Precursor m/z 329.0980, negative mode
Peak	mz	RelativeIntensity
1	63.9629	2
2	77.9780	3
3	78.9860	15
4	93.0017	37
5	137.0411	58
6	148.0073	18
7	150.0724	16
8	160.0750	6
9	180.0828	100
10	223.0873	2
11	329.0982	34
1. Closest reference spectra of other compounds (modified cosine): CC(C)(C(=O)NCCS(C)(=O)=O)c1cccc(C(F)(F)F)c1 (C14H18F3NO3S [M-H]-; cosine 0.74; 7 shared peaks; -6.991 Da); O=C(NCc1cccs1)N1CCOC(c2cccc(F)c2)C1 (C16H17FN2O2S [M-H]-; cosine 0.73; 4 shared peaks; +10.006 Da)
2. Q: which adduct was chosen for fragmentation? [M-H]-
3. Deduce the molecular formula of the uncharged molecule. C14H19FN2O4S
4. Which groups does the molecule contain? sulfone, urea, benzene ring, morpholine, aryl fluoride
5. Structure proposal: CS(=O)(=O)CCNC(=O)N1CCOC(c2cccc(F)c2)C1
6. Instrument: Bruker timsTOF Pro 2
7. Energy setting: 20 eV
8. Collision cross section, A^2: 177.5
